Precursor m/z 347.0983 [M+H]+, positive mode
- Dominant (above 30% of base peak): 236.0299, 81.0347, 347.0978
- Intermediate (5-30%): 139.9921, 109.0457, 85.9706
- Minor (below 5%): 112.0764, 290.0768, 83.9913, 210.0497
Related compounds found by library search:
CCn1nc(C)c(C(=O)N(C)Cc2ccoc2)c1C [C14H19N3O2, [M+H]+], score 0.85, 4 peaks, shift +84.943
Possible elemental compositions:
C16H15FN4O2S (+3.0 ppm), C20H17ClF2O (-7.4 ppm), C15H20Cl2F4 (+9.3 ppm); 99 CHNOPSFCl formulas within 10 ppm
Molecular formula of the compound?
C16H15FN4O2S
What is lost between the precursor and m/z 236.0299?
C6H9NO
Hallmark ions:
109.0457 = fluorobenzyl
Report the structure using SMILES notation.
CN(Cc1ccco1)C(=O)Nc1nnc(Cc2cccc(F)c2)s1
Name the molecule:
1-{5-[(3-fluorophenyl)methyl]-1,3,4-thiadiazol-2-yl}-3-[(furan-2-yl)methyl]-3-methylurea
MS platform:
Bruker timsTOF Pro 2
CE:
20/40/60 eV combined
Collision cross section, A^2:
180.4
